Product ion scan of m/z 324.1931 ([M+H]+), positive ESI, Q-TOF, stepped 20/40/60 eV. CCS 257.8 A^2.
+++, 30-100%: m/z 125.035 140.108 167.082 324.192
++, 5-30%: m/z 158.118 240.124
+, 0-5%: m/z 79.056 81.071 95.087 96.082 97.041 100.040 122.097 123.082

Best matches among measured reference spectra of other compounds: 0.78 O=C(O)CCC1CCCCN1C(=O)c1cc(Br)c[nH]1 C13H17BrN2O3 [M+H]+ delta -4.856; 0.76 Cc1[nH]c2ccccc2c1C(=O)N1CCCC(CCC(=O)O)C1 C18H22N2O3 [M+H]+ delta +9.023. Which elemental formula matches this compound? C16H25N3O4. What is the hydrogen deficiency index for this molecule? 6. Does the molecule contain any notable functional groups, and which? carboxylic acid; amide; piperidine. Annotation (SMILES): CC(C)c1noc(CCC(=O)N2CCCCC2CCC(=O)O)n1. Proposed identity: 3-(1-{3-[3-(propan-2-yl)-1,2,4-oxadiazol-5-yl]propanoyl}piperidin-2-yl)propanoic acid.
